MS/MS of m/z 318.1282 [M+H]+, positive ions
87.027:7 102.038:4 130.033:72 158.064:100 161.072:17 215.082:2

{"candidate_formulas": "C15H24ClNO2S (-2.2 ppm), C16H19N3O2S (+3.5 ppm), C13H23ClF3NS (+5.5 ppm), C18H20ClNO2 (+8.4 ppm); 49 CHNOPSFCl formulas within 10 ppm", "formula": "C16H19N3O2S", "precursor_ion": "C16H20N3O2S+", "fragments": "161.072 C9H9N2O+; 158.064 C7H12NOS+; 130.033 C5H8NOS+", "smiles": "c1ccc2c(=O)n(CCC(=O)N3CCSCC3)c(C)nc2c1", "instrument": "Bruker timsTOF Pro 2", "collision_energy": "40 eV", "ccs": "173.5"}
